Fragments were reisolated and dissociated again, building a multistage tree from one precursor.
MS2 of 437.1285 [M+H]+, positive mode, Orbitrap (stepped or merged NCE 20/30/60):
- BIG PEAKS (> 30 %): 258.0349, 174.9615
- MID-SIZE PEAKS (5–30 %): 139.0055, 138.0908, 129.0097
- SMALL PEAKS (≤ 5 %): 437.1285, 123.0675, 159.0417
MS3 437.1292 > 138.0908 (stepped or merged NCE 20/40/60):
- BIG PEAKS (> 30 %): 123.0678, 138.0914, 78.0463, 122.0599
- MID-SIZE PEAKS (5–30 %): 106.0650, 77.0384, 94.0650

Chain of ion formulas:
C21H26ClN2O4S+ -(C13H14ClNO3S)-> C8H12NO+
{"formula": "C21H25ClN2O4S", "smiles": "COc1ccc(C)cc1NC(=O)CC1CCCCN1S(=O)(=O)c1ccc(Cl)cc1"}
